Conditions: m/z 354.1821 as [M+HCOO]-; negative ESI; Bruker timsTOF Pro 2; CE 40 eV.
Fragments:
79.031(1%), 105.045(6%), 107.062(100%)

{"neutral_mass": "309.1841", "fragments": "107.062 C6H7N2-; 105.045 C6H5N2-", "formula": "C19H23N3O", "rdbe": "10", "smiles": "Cc1cccc(C2(NC(=O)C(C)c3cncnc3)CCCC2)c1"}
